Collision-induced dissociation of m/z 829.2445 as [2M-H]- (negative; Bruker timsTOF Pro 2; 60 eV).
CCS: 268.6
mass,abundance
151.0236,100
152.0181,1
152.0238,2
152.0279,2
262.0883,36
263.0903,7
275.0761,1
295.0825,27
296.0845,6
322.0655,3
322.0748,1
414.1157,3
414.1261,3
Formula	C20H16F3N5O2
Fragments	151.0236 C3H2F3N4-
Smiles	CC1=C(C(=O)Nc2ccccc2)C(c2cccc(O)c2)n2nc(C(F)(F)F)nc2N1
